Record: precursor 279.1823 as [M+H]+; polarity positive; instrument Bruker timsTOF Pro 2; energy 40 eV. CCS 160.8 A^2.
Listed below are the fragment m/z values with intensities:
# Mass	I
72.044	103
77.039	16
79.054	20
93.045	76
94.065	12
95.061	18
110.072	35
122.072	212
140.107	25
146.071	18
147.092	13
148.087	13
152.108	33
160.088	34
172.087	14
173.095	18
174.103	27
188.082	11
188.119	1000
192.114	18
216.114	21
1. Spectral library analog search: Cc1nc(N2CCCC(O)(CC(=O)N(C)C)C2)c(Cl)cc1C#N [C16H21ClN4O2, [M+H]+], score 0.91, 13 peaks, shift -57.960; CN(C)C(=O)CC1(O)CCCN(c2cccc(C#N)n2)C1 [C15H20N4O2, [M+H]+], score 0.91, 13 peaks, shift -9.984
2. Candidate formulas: C14H22N4O2 (+2.7 ppm), C14H30OS2 (+4.4 ppm), C9H23ClN8 (+5.8 ppm), C13H26O6 (+7.5 ppm), C11H26N4O2S (-9.4 ppm); 8 CHNOPSFCl formulas within 10 ppm
3. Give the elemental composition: C14H22N4O2
4. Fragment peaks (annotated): 188.119 C11H14N3+; 160.088 C9H10N3+; 152.108 C9H14NO+; 122.072 C6H8N3+; 110.072 C5H8N3+; 93.045 C5H5N2+; 72.044 C3H6NO+
5. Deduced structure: Cc1nccnc1N1CCCC(O)(CC(=O)N(C)C)C1
